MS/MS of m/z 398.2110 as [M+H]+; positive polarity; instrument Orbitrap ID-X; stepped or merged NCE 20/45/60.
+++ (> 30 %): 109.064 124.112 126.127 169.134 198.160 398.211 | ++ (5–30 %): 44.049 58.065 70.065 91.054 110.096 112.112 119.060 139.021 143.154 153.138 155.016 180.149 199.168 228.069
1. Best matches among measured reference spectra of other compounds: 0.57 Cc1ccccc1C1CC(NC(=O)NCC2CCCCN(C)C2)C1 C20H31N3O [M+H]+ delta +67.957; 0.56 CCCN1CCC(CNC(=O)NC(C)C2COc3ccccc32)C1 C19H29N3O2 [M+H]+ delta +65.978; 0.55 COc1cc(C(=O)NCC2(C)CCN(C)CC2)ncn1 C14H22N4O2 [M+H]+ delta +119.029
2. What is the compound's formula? C19H31N3O4S
3. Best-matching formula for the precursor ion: C19H32N3O4S+
4. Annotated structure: Cc1ccc(S(=O)(=O)NC(C(=O)NCC2(C)CCN(C)CC2)C(C)O)cc1
